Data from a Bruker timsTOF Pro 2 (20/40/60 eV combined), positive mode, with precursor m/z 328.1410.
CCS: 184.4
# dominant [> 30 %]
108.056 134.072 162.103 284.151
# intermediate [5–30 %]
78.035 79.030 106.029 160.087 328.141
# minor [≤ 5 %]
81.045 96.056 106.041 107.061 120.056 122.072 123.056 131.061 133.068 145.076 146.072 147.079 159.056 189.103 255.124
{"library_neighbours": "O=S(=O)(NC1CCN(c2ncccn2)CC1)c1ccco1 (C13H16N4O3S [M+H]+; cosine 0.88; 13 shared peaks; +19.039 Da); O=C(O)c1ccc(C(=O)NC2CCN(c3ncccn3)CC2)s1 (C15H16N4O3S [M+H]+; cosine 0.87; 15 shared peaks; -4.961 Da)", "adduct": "[M+H]+", "neutral_mass": "327.1331", "formula": "C16H17N5O3", "fragments": "284.151 C15H18N5O+; 162.103 C9H12N3+; 160.087 C9H10N3+; 134.072 C7H8N3+; 108.056 C5H6N3+; 106.029 C6H4NO+; 79.030 C4H3N2+; 78.035 C5H4N+", "smiles": "O=C(NC1CCN(c2ncccn2)CC1)c1ccc(C(=O)O)nc1", "name": "5-{[1-(pyrimidin-2-yl)piperidin-4-yl]carbamoyl}pyridine-2-carboxylic acid"}
